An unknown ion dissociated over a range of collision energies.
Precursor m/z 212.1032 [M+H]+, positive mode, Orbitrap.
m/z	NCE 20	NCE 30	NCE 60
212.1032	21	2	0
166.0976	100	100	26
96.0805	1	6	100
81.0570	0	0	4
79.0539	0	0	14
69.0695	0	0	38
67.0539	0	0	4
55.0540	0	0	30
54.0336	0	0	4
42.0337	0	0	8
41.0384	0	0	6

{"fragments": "166.0976 C8H12N3O+, 69.0695 C5H9+, 55.0540 C4H7+", "formula": "C9H13N3O3", "smiles": "O=C(O)Cn1nc2n(c1=O)CCCCC2"}
